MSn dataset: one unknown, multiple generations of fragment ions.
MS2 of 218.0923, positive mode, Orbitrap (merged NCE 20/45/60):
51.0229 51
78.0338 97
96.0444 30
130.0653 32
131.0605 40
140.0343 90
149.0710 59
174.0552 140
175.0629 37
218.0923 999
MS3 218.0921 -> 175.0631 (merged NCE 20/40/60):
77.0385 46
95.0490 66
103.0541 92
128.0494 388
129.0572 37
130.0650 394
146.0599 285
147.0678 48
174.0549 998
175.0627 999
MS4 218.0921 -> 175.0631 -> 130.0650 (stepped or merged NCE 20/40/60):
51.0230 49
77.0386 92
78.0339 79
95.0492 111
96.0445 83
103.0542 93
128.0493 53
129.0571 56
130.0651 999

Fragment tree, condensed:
C11H12N3O2+ -(CH3N2)-> C10H9NO2+ -(CHO2)-> C9H8N+
{"adduct": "[M+H]+", "formula": "C11H11N3O2", "smiles": "Cc1cc(C)n(-c2ccc(C(=O)O)cn2)n1"}
